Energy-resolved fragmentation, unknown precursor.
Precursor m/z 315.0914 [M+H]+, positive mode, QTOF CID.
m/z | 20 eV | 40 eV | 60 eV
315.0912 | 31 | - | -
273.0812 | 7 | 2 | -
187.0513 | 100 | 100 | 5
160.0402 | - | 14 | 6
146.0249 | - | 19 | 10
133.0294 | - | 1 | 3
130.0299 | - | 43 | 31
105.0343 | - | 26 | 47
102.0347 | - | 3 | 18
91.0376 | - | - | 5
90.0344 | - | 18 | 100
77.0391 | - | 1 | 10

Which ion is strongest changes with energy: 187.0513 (C10H7N2O2+) at the low end, 90.0344 (C6H4N+) at the high end.
{"fragments": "187.0513 C10H7N2O2+, 130.0299 C8H4NO+, 105.0343 C7H5O+, 102.0347 C7H4N+, 90.0344 C6H4N+", "formula": "C15H14N4O2S", "smiles": "Cc1nnc(-c2ccccc2C(=O)Nc2nc(C)c(C)s2)o1"}
